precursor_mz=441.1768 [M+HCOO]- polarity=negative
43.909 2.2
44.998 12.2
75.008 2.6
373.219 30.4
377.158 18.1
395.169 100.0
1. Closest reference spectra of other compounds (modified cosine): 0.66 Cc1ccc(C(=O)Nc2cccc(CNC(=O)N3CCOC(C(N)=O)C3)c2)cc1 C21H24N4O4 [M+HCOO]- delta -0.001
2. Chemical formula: C20H28O8
3. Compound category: Prenol lipids / Terpene lactones
4. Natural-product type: Terpenoids; Triterpenoids; Quassinoids
5. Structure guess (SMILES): CC1=CC(=O)C(O)C2(C)C1CC1OC(=O)C(O)C3(O)C(C)C(O)C(O)C2C13C
6. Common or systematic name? 14,15beta-dihydroxyklaineanone
7. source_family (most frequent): Simaroubaceae
8. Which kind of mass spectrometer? Orbitrap ID-X
9. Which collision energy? NCE 20
